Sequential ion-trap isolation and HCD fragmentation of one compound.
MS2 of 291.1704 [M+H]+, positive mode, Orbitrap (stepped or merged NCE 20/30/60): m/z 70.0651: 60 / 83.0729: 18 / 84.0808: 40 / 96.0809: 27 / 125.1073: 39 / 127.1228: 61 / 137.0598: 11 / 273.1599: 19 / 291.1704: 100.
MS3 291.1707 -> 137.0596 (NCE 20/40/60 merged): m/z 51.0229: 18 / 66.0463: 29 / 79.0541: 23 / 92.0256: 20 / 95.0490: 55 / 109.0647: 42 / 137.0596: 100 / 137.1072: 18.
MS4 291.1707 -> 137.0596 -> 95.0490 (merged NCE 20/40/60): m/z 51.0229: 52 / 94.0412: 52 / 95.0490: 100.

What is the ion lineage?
C16H23N2O3+ -(C8H14N2O)-> C8H9O2+ -(C2H2O)-> C6H7O+
Molecular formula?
C16H22N2O3
SMILES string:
COc1ccc(OCC(=O)N2CCN3CCCC3C2)cc1
